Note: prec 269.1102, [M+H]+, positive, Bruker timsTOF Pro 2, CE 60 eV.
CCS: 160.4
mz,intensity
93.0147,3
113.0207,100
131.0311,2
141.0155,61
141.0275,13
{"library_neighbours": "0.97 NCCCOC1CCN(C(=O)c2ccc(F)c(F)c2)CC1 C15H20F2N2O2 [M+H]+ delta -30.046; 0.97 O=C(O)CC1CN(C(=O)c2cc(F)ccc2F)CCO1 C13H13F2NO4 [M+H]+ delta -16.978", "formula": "C13H14F2N2O2", "smiles": "CC(=O)N1CCN(C(=O)c2ccc(F)cc2F)CC1"}
